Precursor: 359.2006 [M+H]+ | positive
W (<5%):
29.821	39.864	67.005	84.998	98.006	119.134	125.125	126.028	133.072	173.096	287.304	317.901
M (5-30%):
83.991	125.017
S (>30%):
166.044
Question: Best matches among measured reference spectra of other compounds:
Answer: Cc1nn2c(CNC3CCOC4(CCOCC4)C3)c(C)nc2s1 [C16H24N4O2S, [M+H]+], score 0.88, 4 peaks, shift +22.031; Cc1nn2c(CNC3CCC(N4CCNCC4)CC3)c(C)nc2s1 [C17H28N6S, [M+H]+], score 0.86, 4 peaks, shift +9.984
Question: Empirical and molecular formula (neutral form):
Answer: C18H26N6S
Question: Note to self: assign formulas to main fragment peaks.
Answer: 166.044 C7H8N3S+
Question: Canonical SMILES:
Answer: Cc1nn2c(CN3CCCCCC3c3c(C)n[nH]c3C)c(C)nc2s1
Question: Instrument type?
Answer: Bruker timsTOF Pro 2
Question: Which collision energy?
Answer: 60 eV
Question: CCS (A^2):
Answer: 266.5
